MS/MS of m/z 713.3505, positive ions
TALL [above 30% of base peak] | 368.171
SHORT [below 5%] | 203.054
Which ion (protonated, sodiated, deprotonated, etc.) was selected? [2M+Na]+. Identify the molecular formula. C17H23N5O3. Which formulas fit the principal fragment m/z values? 203.054 C7H8N4NaO2+. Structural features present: amide, urea, piperidine, furan, pyrazole. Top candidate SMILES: CNC(=O)Cn1cc(NC(=O)N2CCCCC2c2ccc(C)o2)cn1. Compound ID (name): N-{1-[(methylcarbamoyl)methyl]-1H-pyrazol-4-yl}-2-(5-methylfuran-2-yl)piperidine-1-carboxamide. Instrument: Bruker timsTOF Pro 2. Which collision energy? 40 eV. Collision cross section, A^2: 261.9.
